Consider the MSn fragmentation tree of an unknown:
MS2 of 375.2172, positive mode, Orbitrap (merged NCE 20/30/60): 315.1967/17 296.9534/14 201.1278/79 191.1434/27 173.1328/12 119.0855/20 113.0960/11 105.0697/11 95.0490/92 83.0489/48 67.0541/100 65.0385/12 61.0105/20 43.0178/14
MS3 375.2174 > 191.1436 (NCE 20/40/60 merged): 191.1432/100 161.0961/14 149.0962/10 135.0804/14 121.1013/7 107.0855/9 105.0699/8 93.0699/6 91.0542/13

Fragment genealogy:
C22H31O5+ -(C9H12O4)-> C13H19O+
1. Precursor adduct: [M+H-2H2O]+
2. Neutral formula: C22H34O7
3. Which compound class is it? Prenol lipids / Triterpenoids
4. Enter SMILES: C=CC1(C)CC(=O)C2(O)C(C)(O1)C(OC(C)=O)C(O)C1C(C)(C)CCC(O)C12C
5. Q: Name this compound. forskolin
6. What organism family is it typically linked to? Lamiaceae
